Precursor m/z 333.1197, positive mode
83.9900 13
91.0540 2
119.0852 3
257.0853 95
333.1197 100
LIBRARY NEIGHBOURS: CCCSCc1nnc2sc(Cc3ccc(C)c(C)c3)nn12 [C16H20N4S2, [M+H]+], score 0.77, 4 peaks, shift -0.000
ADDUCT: [M+H]+
NEUTRAL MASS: 332.1129
FORMULA: C16H20N4S2
FRAGMENTS: 257.0853 C13H13N4S+
NAME: 6-(1-phenylpropyl)-3-[(propylsulfanyl)methyl][1,2,4]triazolo[3,4-b][1,3,4]thiadiazole
SMILES: CCCSCc1nnc2sc(C(CC)c3ccccc3)nn12
INSTRUMENT: Orbitrap ID-X
COLLISION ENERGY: NCE 20
